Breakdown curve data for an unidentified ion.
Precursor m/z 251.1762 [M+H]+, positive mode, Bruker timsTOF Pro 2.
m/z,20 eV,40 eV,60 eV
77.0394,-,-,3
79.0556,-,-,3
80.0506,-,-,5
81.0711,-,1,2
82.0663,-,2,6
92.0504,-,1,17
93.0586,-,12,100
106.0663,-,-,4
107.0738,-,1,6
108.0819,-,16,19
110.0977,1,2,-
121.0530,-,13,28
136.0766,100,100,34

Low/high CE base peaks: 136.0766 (C8H10NO+) / 93.0586 (C6H7N+).
Can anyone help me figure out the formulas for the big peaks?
136.0766 C8H10NO+; 121.0530 C7H7NO+; 108.0819 C7H10N+; 93.0586 C6H7N+; 92.0504 C6H6N+
So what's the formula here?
C14H22N2O2
Proposed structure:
CCc1c(C(=O)NCC2CCCC2O)ccn1C
